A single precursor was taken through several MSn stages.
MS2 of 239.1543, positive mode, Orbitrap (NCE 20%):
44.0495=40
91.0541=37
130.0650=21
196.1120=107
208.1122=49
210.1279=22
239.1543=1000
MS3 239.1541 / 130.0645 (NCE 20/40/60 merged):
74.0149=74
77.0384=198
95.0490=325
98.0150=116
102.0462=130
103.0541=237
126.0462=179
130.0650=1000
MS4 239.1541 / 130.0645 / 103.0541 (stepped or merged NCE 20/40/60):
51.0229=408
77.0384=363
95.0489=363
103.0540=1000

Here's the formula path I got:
C16H19N2+, minus C7H11N gives C9H8N+, minus CHN gives C8H7+
Q: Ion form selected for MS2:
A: [M+H]+
Q: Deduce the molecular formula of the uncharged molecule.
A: C16H18N2
Q: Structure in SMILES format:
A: CN1Cc2c(N)cccc2C(c2ccccc2)C1
Q: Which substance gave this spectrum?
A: Nomifensine
